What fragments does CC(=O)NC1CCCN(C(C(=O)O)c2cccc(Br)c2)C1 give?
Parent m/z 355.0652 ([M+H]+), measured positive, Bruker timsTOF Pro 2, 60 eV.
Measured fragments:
mz,intensity
77.039,4
78.047,11
82.066,5
84.082,57
106.042,7
126.092,12
134.037,100
156.966,3
168.965,11
181.960,5
250.023,5
Ion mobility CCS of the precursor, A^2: 172.4
